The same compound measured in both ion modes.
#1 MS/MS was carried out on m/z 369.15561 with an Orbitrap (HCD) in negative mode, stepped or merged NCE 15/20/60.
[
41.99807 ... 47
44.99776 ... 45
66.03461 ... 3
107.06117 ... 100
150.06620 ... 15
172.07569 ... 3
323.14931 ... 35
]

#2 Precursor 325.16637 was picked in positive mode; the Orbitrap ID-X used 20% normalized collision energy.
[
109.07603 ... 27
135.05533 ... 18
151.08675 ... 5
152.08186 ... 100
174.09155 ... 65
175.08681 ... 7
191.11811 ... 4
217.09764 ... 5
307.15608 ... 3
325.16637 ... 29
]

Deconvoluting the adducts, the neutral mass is 324.1574 from 369.15561 as [M+HCOO]-; 324.1591 from 325.16637 as [M+H]+.
{"formula": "C18H20N4O2", "fragments": "from the [M+H]+ precursor, 175.08681 C10H11N2O+; 174.09155 C11H12NO+; 152.08186 C7H10N3O+; 135.05533 C7H7N2O+; 109.07603 C6H9N2+", "smiles": "Cc1ccc(N2CC(NC(=O)Nc3cccc(C)n3)CC2=O)cc1"}
